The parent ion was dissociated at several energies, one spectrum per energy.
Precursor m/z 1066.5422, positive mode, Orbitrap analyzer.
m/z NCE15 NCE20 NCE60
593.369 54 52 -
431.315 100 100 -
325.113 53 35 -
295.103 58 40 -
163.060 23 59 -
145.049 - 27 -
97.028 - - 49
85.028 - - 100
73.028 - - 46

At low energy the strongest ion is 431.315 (C27H43O4+), but at high energy 85.028 (C4H5O2+) outgrows it.
ADDUCT: [M+NH4]+
FORMULA: C50H80O23
SMILES: CC1CCC2(OC1)OC1CC3C4CCC5CC(OC6OC(CO)C(OC7OC(CO)C(O)C(OC8OCC(O)C(O)C8O)C7OC7OC(CO)C(O)C(O)C7O)C(O)C6O)CCC5(C)C4CC(=O)C3(C)C1C2C
NAME: Terrestrosin D
